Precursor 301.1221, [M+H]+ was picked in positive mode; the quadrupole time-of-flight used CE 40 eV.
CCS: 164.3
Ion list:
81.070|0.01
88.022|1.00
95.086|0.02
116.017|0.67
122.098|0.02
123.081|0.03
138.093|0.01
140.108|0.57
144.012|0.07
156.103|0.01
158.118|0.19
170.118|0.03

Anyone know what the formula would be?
C13H20N2O4S
Identify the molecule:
3-{1-[2-(4-oxo-1,3-thiazolidin-3-yl)acetyl]piperidin-2-yl}propanoic acid
Deduced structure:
O=C(O)CCC1CCCCN1C(=O)CN1CSCC1=O
